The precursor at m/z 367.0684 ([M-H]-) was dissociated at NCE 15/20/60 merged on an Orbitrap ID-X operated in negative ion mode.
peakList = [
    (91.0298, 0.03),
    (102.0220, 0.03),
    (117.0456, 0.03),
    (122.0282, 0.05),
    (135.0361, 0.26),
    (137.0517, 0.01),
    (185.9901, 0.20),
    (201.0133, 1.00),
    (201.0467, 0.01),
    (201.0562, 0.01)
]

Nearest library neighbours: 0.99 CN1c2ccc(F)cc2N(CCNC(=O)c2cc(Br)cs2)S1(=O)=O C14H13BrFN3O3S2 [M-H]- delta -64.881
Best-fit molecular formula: C15H14F2N4O3S
Precursor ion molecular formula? C15H13F2N4O3S-
Structure, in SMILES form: CN1c2ccc(F)cc2N(CCNC(=O)c2ccncc2F)S1(=O)=O
